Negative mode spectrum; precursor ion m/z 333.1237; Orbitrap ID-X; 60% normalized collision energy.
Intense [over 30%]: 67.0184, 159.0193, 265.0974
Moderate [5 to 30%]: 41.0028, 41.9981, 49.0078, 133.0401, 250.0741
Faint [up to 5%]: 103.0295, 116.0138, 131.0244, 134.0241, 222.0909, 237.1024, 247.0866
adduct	[M-H]-
neutral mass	334.1317
formula	C20H18N2O3
fragments	265.0974 C16H13N2O2-, 159.0193 C8H3N2O2-, 67.0184 C4H3O-, 49.0078 C4H-, 41.9981 CNO-
smiles	CCc1ccc(C(=O)Nc2cccc(NC(=O)c3ccco3)c2)cc1
